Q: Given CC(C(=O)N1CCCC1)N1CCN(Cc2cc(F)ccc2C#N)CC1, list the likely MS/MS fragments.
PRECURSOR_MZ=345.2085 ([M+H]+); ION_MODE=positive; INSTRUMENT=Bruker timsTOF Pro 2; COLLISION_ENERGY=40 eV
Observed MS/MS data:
| mass/charge | relative abundance |
| --- | --- |
| 83.060 | 0.02 |
| 84.081 | 0.07 |
| 97.077 | 0.14 |
| 112.100 | 1.00 |
| 134.041 | 0.05 |
| 177.083 | 0.03 |
| 189.083 | 0.14 |
| 203.099 | 0.03 |
| 217.102 | 0.07 |
| 246.141 | 0.86 |
CCS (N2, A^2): 186.8
